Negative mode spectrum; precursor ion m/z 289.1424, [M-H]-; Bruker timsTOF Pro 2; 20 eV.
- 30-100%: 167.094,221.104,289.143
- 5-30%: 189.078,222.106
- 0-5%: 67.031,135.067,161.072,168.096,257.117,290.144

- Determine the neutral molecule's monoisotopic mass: 290.1491
- Assign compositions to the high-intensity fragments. 221.104 C10H13N4O2-, 189.078 C9H9N4O-, 167.094 C7H11N4O-
- What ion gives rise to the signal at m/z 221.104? C10H13N4O2-
- Formula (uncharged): C13H18N6O2
- Which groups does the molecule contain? amide, methoxy, pyrrolidine, pyrazole
- Any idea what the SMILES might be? COC1CN(C(=O)CCn2cccn2)CC1c1c[nH]nn1
